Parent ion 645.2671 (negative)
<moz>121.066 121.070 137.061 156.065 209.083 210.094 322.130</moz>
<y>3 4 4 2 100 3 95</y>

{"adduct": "[2M-H]-", "neutral_mass": "323.1369", "formula": "C16H21NO6", "fragments": "322.130 C16H20NO6-, 137.061 C8H9O2-, 121.066 C8H9O-", "rdbe": "7", "name": "4-{2-[(3-methoxyphenyl)methoxy]propanoyl}morpholine-3-carboxylic acid", "smiles": "COc1cccc(COC(C)C(=O)N2CCOCC2C(=O)O)c1", "instrument": "Bruker timsTOF Pro 2", "collision_energy": "20/40/60 eV combined", "ccs": "242.2"}
